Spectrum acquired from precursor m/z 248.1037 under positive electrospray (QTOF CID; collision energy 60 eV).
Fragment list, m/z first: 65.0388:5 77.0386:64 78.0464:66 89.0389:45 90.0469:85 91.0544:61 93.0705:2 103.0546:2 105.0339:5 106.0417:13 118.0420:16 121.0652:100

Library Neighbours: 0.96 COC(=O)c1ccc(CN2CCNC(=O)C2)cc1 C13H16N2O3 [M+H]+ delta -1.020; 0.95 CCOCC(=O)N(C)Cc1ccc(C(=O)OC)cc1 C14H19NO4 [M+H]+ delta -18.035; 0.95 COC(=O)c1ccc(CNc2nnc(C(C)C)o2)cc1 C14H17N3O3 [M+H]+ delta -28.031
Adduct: [M+H]+
Formula: C12H13N3O3
Precursor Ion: C12H14N3O3+
Fragments: 121.0652 C8H9O+; 91.0544 C7H7+; 90.0469 C7H6+; 78.0464 C6H6+; 77.0386 C6H5+
Smiles: Cc1nnc(NCc2ccc(C(=O)OC)cc2)o1
